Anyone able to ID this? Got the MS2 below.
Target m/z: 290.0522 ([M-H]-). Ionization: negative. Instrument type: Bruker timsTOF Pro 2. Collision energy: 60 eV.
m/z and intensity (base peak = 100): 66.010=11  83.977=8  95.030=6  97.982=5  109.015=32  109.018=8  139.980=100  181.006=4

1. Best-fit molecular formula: C12H10FN5OS
2. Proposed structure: Cc1nn2c(SCc3cccc(F)c3)nnc2nc1O
